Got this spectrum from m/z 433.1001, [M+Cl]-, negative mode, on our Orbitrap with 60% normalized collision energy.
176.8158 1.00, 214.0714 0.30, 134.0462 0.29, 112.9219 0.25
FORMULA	C19H16F2N6O2
RDBE	14
SMILES	c1(F)cc(F)ccc1C(=O)NCCn1ncc2c(NCc3ccco3)ncnc21
